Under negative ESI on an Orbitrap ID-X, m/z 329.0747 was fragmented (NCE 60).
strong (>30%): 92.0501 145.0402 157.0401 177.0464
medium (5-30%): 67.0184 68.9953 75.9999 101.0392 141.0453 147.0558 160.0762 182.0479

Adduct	[M-H]-
Formula	C14H13F3N2O4
Groups	carboxylic acid, amide, benzene ring, trifluoromethyl
Smiles	O=C(NCC(F)(F)F)c1ccccc1NC(=O)C1CC1C(=O)O
